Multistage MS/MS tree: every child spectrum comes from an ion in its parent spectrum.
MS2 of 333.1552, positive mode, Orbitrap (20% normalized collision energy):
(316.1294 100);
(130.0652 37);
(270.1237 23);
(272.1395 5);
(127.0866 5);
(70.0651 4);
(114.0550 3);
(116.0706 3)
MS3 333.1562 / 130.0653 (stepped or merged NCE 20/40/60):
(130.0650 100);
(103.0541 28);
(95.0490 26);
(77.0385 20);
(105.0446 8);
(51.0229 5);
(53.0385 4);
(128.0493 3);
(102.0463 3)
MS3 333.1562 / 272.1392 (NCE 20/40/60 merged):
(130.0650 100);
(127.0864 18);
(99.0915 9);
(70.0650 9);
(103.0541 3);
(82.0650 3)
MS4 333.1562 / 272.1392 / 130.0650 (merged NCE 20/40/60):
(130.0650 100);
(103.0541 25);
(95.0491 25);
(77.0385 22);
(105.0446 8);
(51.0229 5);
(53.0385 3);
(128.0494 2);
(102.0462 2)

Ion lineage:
C16H21N4O4+, minus C7H13N3O4 gives C9H8N+
C16H21N4O4+, minus CH3NO2 gives C15H18N3O2+, minus C6H10N2O2 gives C9H8N+
adduct: [M+H]+
formula: C16H20N4O4
class: Carboxylic acids and derivatives / Amino acids, peptides, and analogues
smiles: NC(=O)NCCCC(NC(=O)Cn1ccc2ccccc21)C(=O)O
name: EiM08-11096
